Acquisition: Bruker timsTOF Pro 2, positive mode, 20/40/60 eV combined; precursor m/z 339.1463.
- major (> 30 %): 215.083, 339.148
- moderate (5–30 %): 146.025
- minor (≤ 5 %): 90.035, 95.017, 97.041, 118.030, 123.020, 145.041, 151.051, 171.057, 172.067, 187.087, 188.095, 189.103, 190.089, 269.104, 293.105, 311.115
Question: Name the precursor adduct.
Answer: [M+H]+
Question: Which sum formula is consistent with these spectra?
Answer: C18H18N4O3
Question: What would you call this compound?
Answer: N-[4-(4,5-dimethyl-1,3-oxazol-2-yl)phenyl]-1-ethyl-6-oxo-1,6-dihydropyridazine-3-carboxamide
Question: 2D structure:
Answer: CCn1nc(C(=O)Nc2ccc(-c3nc(C)c(C)o3)cc2)ccc1=O
